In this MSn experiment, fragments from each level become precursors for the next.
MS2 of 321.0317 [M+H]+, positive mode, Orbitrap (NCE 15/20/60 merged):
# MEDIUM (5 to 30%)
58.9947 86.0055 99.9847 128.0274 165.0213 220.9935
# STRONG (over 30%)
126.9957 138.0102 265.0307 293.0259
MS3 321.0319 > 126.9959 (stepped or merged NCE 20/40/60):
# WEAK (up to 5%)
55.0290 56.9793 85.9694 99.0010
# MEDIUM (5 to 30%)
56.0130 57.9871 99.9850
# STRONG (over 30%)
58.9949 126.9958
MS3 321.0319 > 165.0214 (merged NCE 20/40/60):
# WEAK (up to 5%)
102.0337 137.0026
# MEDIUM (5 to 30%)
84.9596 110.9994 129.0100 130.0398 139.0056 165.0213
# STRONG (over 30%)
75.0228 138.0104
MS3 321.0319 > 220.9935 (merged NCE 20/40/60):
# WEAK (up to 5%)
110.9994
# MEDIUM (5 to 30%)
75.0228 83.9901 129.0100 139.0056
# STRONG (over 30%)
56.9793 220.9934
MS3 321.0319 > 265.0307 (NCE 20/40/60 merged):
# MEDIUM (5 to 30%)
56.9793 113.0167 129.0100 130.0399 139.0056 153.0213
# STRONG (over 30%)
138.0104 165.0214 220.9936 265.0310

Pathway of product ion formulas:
C12H10ClN6OS+ -(C8H7ClN4)-> C4H3N2OS+
What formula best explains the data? C12H9ClN6OS
Canonical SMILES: n1nc(-c2ccc(Cl)cc2)n(CC(=O)Nc2nccs2)n1
